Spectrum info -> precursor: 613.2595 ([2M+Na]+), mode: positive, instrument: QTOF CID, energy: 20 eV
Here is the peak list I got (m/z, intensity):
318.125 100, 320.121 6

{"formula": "C14H21N3O2S", "precursor_ion": "C28H42N6NaO4S2+"}
